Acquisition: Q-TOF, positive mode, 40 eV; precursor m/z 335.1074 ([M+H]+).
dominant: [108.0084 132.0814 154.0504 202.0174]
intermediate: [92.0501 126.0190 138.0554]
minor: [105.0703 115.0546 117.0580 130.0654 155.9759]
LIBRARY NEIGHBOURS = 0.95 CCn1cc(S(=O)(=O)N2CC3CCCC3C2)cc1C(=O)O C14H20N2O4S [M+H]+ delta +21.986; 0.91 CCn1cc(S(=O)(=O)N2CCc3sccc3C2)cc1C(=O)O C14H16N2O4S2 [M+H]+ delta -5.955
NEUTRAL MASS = 334.0987
FORMULA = C16H18N2O4S
PRECURSOR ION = C16H19N2O4S+
FRAGMENTS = 202.0174 C7H8NO4S+; 132.0814 C9H10N+; 108.0084 C5H2NO2+
GROUPS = carboxylic acid, sulfonamide, benzene ring
SMILES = OC(=O)c1cc(S(=O)(=O)N2CCc3ccccc3C2)cn1CC
